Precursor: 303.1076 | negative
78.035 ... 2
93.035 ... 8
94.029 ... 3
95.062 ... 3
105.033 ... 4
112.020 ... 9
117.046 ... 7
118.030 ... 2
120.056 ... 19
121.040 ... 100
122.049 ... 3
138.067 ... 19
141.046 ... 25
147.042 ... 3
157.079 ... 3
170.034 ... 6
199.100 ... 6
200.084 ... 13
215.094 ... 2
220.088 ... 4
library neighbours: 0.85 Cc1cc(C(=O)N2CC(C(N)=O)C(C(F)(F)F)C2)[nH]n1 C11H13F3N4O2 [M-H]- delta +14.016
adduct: [M-H]-
neutral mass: 304.1147
candidate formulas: C12H15F3N4O2 (+0.5 ppm), C10H20F3N2O3P (-4.9 ppm), C12H18F2N4OS (-6.8 ppm), C10H14F6N4 (+8.6 ppm); 43 CHNOPSFCl formulas within 10 ppm
formula: C12H15F3N4O2
fragments: 138.067 C6H8N3O-; 121.040 C6H5N2O-; 120.056 C6H6N3-
smiles: CCc1cc(C(=O)N2CC(C(N)=O)C(C(F)(F)F)C2)[nH]n1
instrument: Bruker timsTOF Pro 2
collision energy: 40 eV
ccs: 174.0
